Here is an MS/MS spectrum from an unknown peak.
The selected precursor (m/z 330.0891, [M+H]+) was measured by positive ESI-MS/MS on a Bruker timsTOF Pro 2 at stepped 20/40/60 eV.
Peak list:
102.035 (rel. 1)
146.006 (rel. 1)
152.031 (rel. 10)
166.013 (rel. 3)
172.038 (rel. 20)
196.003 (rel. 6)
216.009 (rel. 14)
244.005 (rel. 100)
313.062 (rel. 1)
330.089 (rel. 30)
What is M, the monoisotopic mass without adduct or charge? 329.0810. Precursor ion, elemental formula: C14H15F3N3OS+. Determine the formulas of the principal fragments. 244.005 C10H5F3NOS+; 216.009 C9H5F3NS+; 196.003 C9H4F2NS+. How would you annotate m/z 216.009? C9H5F3NS+. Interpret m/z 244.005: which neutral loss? C4H10N2. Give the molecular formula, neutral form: C14H14F3N3OS. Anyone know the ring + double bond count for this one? 8. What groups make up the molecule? amide; primary amine; pyridine; pyrrolidine; thiophene; trifluoromethyl. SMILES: c12ccc(C(F)(F)F)nc1sc(C(=O)N1CCC(N)C1)c2C. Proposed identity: (3S)-1-[3-methyl-6-(trifluoromethyl)thieno[2,3-b]pyridine-2-carbonyl]pyrrolidin-3-amine.
